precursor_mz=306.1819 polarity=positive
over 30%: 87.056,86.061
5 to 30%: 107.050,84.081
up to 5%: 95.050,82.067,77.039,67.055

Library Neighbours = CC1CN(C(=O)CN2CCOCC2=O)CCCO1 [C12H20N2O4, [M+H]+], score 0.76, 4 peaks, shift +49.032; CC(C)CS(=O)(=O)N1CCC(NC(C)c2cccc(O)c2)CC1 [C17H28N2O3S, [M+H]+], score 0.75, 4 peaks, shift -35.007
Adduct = [M+H]+
Neutral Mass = 305.1739
Candidate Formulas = C16H23N3O3 (+2.2 ppm), C15H28ClNO3 (-3.8 ppm), C11H24ClN7O (+5.0 ppm), C11H23F4N3O2 (+6.5 ppm); 15 CHNOPSFCl formulas within 10 ppm
Formula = C16H23N3O3
Diagnostic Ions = 77.039 = phenyl
Smiles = CC(=O)NCCNC(=O)NC1CCCC1Oc1ccccc1
Instrument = Bruker timsTOF Pro 2
Collision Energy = 60 eV
